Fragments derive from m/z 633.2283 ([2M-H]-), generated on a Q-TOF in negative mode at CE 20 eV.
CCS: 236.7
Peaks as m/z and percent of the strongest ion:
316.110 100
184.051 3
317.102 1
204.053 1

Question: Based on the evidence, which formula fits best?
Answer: C16H16FN3O3
Question: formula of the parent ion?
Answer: C32H31F2N6O6-
Question: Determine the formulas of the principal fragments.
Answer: 316.110 C16H15FN3O3-
Question: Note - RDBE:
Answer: 10
Question: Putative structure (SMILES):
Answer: O=C(O)c1ccc(F)c(NC(=O)c2ccn(C3CCCC3)n2)c1
